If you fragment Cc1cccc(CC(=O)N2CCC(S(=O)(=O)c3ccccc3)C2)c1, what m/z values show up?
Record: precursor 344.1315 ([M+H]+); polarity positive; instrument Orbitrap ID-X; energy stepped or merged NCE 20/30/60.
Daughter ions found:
• (212.074,100) C10H14NO2S+
• (105.070,54) C8H9+
• (344.131,52) C19H22NO3S+
• (70.065,37) C4H8N+
• (71.073,4) C4H9N+
